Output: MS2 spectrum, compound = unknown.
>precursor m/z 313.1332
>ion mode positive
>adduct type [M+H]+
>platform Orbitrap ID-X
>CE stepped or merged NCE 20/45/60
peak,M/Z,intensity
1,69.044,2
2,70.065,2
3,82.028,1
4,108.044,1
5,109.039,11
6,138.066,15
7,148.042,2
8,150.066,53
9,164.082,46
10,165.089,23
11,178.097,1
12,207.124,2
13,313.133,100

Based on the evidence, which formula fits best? C13H20N4O3S
Can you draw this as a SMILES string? COc1ccnc(N2CC(CN(C)S(=O)(=O)C3CC3)C2)n1
Assigned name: N-{[1-(4-methoxypyrimidin-2-yl)azetidin-3-yl]methyl}-N-methylcyclopropanesulfonamide
